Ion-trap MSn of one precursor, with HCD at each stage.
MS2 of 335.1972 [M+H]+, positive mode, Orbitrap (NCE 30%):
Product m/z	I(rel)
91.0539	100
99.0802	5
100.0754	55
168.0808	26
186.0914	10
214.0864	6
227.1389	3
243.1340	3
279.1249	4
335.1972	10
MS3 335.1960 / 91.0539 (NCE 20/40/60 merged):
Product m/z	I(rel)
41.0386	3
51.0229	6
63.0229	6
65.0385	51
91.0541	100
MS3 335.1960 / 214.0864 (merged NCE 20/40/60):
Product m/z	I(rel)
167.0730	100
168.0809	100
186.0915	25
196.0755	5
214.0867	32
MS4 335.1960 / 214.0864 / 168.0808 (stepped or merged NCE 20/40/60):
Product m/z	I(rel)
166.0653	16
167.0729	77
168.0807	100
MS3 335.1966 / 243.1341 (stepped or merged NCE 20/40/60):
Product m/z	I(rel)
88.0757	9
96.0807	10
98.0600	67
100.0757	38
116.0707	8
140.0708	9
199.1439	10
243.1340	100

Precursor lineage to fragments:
C18H27N2O4+, minus C11H20N2O4 gives C7H7+
C18H27N2O4+, minus C5H15NO2 gives C13H12NO2+, minus CH2O2 gives C12H10N+
C18H27N2O4+, minus C7H8 gives C11H19N2O4+
- Formula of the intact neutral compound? C18H26N2O4
- Can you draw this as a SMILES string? O=C(OCc1ccccc1)N1CCCC(O)(CN2CCOCC2)C1
